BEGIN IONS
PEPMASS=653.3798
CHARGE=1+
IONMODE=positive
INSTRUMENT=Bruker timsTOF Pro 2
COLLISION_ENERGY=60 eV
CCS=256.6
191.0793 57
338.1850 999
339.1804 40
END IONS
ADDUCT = [2M+Na]+
FORMULA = C18H25N3O2
PRECURSOR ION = C36H50N6NaO4+
RDBE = 8
SMILES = CC1CCc2ccccc2N1CCC(=O)NC1CCN(C)C1=O
NAME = 3-(2-methyl-1,2,3,4-tetrahydroquinolin-1-yl)-N-(1-methyl-2-oxopyrrolidin-3-yl)propanamide
